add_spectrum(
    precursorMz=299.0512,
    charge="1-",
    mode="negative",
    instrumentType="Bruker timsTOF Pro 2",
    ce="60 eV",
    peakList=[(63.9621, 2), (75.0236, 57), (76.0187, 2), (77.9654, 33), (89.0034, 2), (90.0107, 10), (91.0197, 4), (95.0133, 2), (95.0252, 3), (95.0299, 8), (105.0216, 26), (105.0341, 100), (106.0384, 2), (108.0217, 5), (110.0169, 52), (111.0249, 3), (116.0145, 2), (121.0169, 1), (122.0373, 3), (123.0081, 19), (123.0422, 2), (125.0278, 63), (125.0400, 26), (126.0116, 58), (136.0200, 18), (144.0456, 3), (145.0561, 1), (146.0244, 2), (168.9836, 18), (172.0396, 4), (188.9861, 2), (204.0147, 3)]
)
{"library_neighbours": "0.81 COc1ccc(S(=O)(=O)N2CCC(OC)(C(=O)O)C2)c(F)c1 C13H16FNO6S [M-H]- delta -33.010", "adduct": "[M-H]-", "neutral_mass": "300.0580", "candidate_formulas": "C12H13FN2O4S (+1.6 ppm), C13H14F2N2S2 (+6.1 ppm), C9H17FN2O4S2 (-9.7 ppm); 62 CHNOPSFCl formulas within 10 ppm", "formula": "C12H13FN2O4S", "precursor_ion": "C12H12FN2O4S-", "fragments": "168.9836 C6H3NO3S-; 110.0169 C6H3FO-; 105.0341 C7H5O-; 77.9654 NO2S-; 75.0236 C6H3-", "smiles": "COc1ccc(S(=O)(=O)Nc2onc(C)c2C)c(F)c1", "name": "N-(3,4-dimethyl-1,2-oxazol-5-yl)-2-fluoro-4-methoxybenzene-1-sulfonamide"}
